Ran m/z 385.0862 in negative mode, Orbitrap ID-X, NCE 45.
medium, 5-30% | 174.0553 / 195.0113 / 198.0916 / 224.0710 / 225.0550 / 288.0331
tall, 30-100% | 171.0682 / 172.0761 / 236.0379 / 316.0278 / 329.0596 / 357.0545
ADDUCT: [M-H]-
CANDIDATE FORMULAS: C19H18N2O5S (-0.4 ppm), C12H12F6N6O2 (+2.3 ppm), C10H23ClF3N4O2PS (+3.8 ppm); 93 CHNOPSFCl formulas within 5 ppm
FORMULA: C19H18N2O5S
RDBE: 12
SMILES: Cc1noc(C)c1-c1ccc(S(=O)(=O)Nc2ccc3c(c2)OCCO3)cc1
NAME: N-(2,3-DIHYDRO-1,4-BENZODIOXIN-6-YL)-4-(3,5-DIMETHYL-1,2-OXAZOL-4-YL)BENZENE-1-SULFONAMIDE
